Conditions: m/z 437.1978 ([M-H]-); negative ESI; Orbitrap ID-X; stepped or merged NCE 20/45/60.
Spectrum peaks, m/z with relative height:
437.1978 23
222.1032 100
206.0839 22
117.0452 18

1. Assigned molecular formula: C27H26N4O2
2. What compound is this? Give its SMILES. COCCn1cc(CC(=O)NC(c2ccccc2)c2nc3ccccc3[nH]2)c2ccccc21
